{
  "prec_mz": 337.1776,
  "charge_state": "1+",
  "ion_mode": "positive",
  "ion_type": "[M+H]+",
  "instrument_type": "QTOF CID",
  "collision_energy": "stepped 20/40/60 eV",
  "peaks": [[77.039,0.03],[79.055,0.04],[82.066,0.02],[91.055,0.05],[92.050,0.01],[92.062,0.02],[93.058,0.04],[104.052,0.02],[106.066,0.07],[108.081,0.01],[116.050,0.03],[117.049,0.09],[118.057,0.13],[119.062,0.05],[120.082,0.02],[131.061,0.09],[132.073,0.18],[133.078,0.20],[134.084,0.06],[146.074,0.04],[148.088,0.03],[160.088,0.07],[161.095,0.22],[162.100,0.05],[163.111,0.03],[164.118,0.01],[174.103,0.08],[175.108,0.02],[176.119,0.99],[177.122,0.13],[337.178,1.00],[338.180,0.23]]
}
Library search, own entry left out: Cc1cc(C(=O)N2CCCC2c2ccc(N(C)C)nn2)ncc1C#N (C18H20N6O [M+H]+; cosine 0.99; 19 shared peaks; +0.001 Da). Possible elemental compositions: C18H20N6O (+1.4 ppm), C17H25ClN4O (-4.1 ppm), C20H26F2S (-6.0 ppm), C15H30ClN2O2P (-9.0 ppm), C16H30Cl2N2O (-9.5 ppm); 41 CHNOPSFCl formulas within 10 ppm. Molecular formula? C18H20N6O. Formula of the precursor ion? C18H21N6O+. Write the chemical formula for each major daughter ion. 176.119 C10H14N3+, 174.103 C10H12N3+, 160.088 C9H10N3+, 133.078 C8H9N2+, 131.061 C8H7N2+. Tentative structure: O=C(c1ccc(C#N)c(C)n1)N1CCCC1c1ccc(N(C)C)nn1.
